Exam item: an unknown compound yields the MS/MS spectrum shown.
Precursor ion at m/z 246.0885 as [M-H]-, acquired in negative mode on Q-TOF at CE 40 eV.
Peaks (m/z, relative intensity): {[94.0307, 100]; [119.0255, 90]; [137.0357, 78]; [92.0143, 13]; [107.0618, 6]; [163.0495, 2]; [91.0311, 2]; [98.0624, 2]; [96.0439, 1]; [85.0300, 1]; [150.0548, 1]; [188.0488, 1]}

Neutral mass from [M-H]-: 246.0885 + 1.0073 = 247.0958 Da.
Formula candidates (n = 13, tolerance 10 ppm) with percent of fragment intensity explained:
C12H13N3O3 +0.3 ppm, 99%
C8H17F3NO2P +3.5 ppm, 93%
C7H14ClN7O +3.8 ppm, 69%
C9H14FN3O4 -4.3 ppm, 68%
C10H18NO4P -6.3 ppm, 40%
Result: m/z 188.0488 explained (C9H6N3O2-, C12H13N3O3); not explained (C8H17F3NO2P).
C12H13N3O3 (+0.3 ppm, RDBE 8) gives the best fit to the product ions.
Assigned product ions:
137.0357 C6H5N2O2-, loss of C6H7NO
119.0255 C6H3N2O-, loss of C6H9NO2
107.0618 C6H7N2-, loss of C6H5NO3
94.0307 C5H4NO-, loss of C7H8N2O2
92.0143 C5H2NO-, loss of C7H10N2O2
Cleaved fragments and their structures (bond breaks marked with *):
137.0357 *NC(=O)c1cccnc1O
119.0255 *NC(=O)c1cccnc1*
94.0307 *c1cccnc1O
92.0143 *c1cccnc1O
Annotation: Cc1noc(C)c1CNC(=O)c1cccnc1O, C12H13N3O3
